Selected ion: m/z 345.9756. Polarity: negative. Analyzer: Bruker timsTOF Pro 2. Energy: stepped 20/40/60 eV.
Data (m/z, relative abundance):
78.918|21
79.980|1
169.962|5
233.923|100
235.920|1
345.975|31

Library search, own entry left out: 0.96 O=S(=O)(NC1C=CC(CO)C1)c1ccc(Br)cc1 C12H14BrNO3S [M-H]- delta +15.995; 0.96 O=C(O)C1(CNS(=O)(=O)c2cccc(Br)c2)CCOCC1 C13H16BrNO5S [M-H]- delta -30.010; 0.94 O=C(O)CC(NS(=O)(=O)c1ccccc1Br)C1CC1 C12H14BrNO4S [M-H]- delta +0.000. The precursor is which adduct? [M-H]-. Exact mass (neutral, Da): 346.9827. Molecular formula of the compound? C12H14BrNO4S. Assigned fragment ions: 233.923 C6H5BrNO2S-, 78.918 Br-. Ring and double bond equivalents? 6. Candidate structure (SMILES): O=C(O)C1(CNS(=O)(=O)c2ccc(Br)cc2)CCC1.
